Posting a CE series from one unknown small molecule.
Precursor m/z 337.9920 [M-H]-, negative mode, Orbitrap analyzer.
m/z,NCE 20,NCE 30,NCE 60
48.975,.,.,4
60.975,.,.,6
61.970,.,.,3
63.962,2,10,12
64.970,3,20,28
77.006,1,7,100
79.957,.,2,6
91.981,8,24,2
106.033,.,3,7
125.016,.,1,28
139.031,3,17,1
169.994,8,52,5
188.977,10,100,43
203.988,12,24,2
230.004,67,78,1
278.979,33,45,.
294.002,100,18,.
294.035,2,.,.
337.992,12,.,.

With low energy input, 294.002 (C10H13ClNO3S2-) is the prominent product ion; with high energy input, 77.006 (C2H5OS-) is.
{"fragments": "294.002 C10H13ClNO3S2-; 278.979 C9H10ClNO3S2-; 230.004 C9H9ClNO2S-; 203.988 C7H7ClNO2S-; 188.977 C7H6ClO2S-; 169.994 C3H8NO3S2-; 125.016 C7H6Cl-; 91.981 CH2NO2S-", "formula": "C11H14ClNO5S2", "smiles": "Cc1c(C(=O)O)cc(Cl)cc1S(=O)(=O)NCC[S+](C)[O-]"}
